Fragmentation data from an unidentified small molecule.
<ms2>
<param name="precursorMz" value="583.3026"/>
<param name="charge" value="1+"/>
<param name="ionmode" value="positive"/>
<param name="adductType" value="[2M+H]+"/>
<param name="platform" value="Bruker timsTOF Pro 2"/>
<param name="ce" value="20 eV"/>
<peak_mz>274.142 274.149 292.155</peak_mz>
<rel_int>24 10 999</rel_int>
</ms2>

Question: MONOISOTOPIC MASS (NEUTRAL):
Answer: 291.1471
Question: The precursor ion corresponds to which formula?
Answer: C32H43N2O8+
Question: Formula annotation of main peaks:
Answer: 292.155 C16H22NO4+
Question: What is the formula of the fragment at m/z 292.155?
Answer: C16H22NO4+
Question: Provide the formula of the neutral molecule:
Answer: C16H21NO4
Question: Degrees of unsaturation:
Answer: 7
Question: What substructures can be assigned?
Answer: carboxylic acid; amide; benzene ring
Question: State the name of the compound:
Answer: 4-(4-cyclopentaneamidophenoxy)butanoic acid
Question: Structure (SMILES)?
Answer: O=C(O)CCCOc1ccc(NC(=O)C2CCCC2)cc1
